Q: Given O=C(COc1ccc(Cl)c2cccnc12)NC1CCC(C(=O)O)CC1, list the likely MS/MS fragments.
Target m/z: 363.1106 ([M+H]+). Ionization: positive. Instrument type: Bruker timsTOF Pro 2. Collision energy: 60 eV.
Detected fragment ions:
big peaks | 192.0214
mid-size peaks | 162.0111 179.0138
small peaks | 126.0343 127.0415 151.0186 164.0260
Ion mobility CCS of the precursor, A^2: 188.6
